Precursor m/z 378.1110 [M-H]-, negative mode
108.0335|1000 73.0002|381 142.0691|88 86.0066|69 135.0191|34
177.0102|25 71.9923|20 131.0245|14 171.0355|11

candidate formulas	C15H20F3N3O3S (+1.4 ppm), C16H23ClFNO6 (-4.0 ppm), C10H21N9O3S2 (-6.9 ppm), C20H20F3NOS (-9.2 ppm); 126 CHNOPSFCl formulas within 10 ppm
formula	C15H20F3N3O3S
fragments	135.0191 C6H3N2O2-, 108.0335 C5H4N2O-, 86.0066 C3H4NS-, 73.0002 C2H3NS-
smiles	CC1(C)CCN(C(=O)Nc2ccc(OCC(F)(F)F)nc2)CCS1=O
instrument	Bruker timsTOF Pro 2
collision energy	60 eV
ccs	189.6
